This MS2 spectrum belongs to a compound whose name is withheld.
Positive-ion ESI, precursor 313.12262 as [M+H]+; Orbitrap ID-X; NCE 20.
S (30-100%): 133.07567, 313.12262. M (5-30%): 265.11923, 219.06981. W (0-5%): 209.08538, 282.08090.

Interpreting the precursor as [M+H]+ gives M = 313.12262 - 1.0073, i.e. 312.1153 Da.
At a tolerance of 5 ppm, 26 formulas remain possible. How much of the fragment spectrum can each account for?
C7H17F5N6S -0.7 ppm, 97%
C15H16N6S -1.2 ppm, 100%
C16H22Cl2N2 -2.1 ppm, 94%
Parsimony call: C15H16N6S (-1.2 ppm, RDBE 11) beats C7H17F5N6S, which covers the fragments equally but needs more heteroatom kinds.
Main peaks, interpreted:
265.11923 C14H13N6+, loss of methanethiol (CH4S)
219.06981 C10H11N4S+, loss of C5H6N2
209.08538 C9H13N4S+, loss of C6H4N2
133.07567 C8H9N2+, loss of C7H8N4S
Q: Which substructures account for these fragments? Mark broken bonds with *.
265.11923 *c1ncc(C#N)c(N(C)C2CN(c3ccccn3)C2)n1
219.06981 *CC(C*)N(C)c1nc(SC)ncc1C#N
209.08538 *c1cnc(SC)nc1N(C)C1CN(*)C1
133.07567 *C1CN(c2ccccn2)C1
The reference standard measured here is 4-{methyl[1-(pyridin-2-yl)azetidin-3-yl]amino}-2-(methylsulfanyl)pyrimidine-5-carbonitrile, C15H16N6S, c1ccnc(N2CC(N(C)c3nc(SC)ncc3C#N)C2)c1.
Other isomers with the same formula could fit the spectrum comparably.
